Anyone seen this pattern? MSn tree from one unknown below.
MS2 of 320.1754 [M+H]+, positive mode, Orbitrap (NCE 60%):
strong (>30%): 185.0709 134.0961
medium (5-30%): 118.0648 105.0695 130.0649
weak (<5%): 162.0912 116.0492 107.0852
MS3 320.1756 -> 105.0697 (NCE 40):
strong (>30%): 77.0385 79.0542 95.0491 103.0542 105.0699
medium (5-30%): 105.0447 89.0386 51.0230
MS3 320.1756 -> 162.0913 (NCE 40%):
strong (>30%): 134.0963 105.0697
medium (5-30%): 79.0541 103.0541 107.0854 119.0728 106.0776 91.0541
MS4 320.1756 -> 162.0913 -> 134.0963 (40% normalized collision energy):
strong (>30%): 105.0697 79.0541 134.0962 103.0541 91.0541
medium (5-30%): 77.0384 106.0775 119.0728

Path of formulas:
C20H22N3O+ -(C12H13N3O)-> C8H9+
C20H22N3O+ -(C10H10N2)-> C10H12NO+ -(CO)-> C9H12N+
Formula:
C20H21N3O
Structure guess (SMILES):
Cc1ccc(N(C)C(=O)c2cnn(-c3ccccc3)c2C)c(C)c1
Identify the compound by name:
N-(2,4-dimethylphenyl)-N,5-dimethyl-1-phenyl-1H-pyrazole-4-carboxamide
